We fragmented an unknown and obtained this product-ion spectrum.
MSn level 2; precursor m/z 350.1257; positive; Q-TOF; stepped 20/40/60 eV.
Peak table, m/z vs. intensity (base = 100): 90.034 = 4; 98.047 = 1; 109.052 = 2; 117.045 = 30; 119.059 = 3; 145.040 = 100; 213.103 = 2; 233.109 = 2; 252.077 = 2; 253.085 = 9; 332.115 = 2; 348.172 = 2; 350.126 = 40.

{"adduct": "[M+H]+", "formula": "C18H15N5O3", "smiles": "c12cc(C(=O)Nc3ccc(OCc4nnc(C)o4)cc3)ccc1[nH]cn2"}
